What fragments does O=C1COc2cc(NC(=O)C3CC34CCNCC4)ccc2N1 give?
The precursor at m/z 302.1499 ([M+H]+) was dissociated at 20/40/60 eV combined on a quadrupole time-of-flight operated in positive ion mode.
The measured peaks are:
<peaks>
302.151; 100% <C16H20N3O3+>,
138.092; 65% <C8H12NO+>,
273.125; 48% <C15H17N2O3+>,
163.051; 30% <C8H7N2O2+>,
109.066; 25% <C7H9O+>,
135.056; 17% <C7H7N2O+>,
81.070; 16% <C6H9+>,
79.055; 10% <C6H7+>
</peaks>
